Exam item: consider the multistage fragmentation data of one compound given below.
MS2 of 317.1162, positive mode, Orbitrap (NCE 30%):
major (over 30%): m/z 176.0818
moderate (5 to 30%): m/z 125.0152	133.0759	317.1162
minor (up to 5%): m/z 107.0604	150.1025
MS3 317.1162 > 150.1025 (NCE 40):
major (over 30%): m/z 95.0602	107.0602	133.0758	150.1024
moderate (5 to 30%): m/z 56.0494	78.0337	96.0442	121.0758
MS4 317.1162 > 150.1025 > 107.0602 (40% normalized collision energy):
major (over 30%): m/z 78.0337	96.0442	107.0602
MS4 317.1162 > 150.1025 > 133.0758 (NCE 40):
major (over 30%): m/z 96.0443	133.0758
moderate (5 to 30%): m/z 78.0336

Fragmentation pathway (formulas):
C16H18ClN4O+ -(C8H6ClNO)-> C8H12N3+ -(C2H5N)-> C6H7N2+
C16H18ClN4O+ -(C8H6ClNO)-> C8H12N3+ -(H3N)-> C8H9N2+
Adduct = [M+H]+
Formula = C16H17ClN4O
Name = 1-[(4-chlorophenyl)methyl]-3-[1-(pyridin-2-yl)azetidin-3-yl]urea
Smiles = O=C(NCc1ccc(Cl)cc1)NC1CN(c2ccccn2)C1
